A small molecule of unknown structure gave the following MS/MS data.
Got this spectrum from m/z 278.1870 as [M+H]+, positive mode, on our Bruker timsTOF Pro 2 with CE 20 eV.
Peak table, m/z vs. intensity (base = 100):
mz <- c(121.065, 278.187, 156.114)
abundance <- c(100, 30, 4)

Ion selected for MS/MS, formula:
C15H24N3O2+
Annotated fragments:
156.114 C7H14N3O+; 121.065 C8H9O+
Neutral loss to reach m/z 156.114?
C8H10O
Q: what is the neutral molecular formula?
C15H23N3O2
Rings/DBs:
6
Write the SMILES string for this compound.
COc1ccc(CN2CCCN(CC(N)=O)CC2)cc1
What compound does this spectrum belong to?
2-{4-[(4-methoxyphenyl)methyl]-1,4-diazepan-1-yl}acetamide
